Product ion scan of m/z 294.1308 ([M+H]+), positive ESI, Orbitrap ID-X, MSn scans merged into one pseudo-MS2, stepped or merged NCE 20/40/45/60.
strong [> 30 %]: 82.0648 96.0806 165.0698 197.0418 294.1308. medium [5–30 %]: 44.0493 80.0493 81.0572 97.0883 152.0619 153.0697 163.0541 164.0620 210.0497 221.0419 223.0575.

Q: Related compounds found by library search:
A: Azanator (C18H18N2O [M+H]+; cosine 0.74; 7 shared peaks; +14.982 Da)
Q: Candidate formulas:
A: C11H15N7O3 (-0.4 ppm), C19H19NS (-1.0 ppm), C6H18F3N7OS (-3.5 ppm); 14 CHNOPSFCl formulas within 5 ppm
Q: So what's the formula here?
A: C19H19NS
Q: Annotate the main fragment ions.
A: 197.0418 C13H9S+; 165.0698 C13H9+; 96.0806 C6H10N+
Q: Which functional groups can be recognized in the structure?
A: tertiary amine; benzene ring
Q: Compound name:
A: pimethixene
Q: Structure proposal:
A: CN1CCC(=C2c3ccccc3Sc3ccccc32)CC1
